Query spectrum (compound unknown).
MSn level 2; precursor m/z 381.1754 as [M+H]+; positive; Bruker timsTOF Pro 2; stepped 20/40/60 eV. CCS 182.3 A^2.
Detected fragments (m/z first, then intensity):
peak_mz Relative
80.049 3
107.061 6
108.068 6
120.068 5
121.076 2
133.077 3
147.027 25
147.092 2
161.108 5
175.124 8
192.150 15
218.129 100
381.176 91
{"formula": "C21H24N4OS", "smiles": "C1(CNC(=O)NCc2cc3ccccc3s2)CCN(c2ccncc2)CC1"}
